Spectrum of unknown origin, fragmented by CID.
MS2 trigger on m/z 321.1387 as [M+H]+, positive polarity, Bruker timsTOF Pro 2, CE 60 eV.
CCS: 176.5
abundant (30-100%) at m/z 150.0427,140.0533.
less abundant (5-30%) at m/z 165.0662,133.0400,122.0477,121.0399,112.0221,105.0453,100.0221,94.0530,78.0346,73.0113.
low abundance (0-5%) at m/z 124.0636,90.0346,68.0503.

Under [M+H]+, neutral M equals 321.1387 - 1.0073 = 320.1314 Da.
50 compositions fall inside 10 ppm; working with C15H20N4O2S (+2.3 ppm; RDBE 8).
Interpreting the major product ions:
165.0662 C8H9N2O2+, loss of C7H12N2S
150.0427 C7H6N2O2+, loss of C8H15N2S
140.0533 C7H10NS+, loss of C8H11N3O2
133.0400 C7H5N2O+, loss of C8H16N2OS
122.0477 C6H6N2O+, loss of C9H15N2OS
121.0399 C6H5N2O+, loss of C9H16N2OS
105.0453 C6H5N2+, loss of C9H16N2O2S
100.0221 C4H6NS+, loss of C11H15N3O2
78.0346 C5H4N+, loss of C10H17N3O2S
Interpreted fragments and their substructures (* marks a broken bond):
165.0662 *C(=O)Nc1ccc(OC)nc1C
140.0533 *C(C)(C)c1nc(C)cs1
133.0400 *C(=O)Nc1ccc(*)nc1C
105.0453 *Nc1ccc(*)nc1C
Output: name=1-(6-methoxy-2-methylpyridin-3-yl)-3-[2-(4-methyl-1,3-thiazol-2-yl)propan-2-yl]urea; formula=C15H20N4O2S; smiles=COc1ccc(NC(=O)NC(C)(C)c2nc(C)cs2)c(C)n1
